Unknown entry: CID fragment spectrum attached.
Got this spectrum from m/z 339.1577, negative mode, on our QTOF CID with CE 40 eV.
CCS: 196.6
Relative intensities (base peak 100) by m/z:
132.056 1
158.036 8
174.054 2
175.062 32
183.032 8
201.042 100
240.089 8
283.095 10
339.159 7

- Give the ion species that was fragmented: [M-H]-
- MONOISOTOPIC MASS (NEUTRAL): 340.1648
- Molecular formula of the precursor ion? C17H19N6O2-
- Which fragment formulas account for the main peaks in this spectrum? 283.095 C13H11N6O2-; 201.042 C9H5N4O2-; 175.062 C8H7N4O-
- Which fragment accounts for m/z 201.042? C9H5N4O2-
- The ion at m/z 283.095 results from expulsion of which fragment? C4H8
- What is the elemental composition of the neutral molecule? C17H20N6O2
- What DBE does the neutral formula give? 11
- What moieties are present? amide, benzene ring, imidazole, pyrazole
- Molecular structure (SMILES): CCC(C)n1nc(C(=O)Nc2nc3cc(C(N)=O)ccc3[nH]2)cc1C
- What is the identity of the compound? 2-[1-(butan-2-yl)-5-methyl-1H-pyrazole-3-amido]-1H-1,3-benzodiazole-5-carboxamide
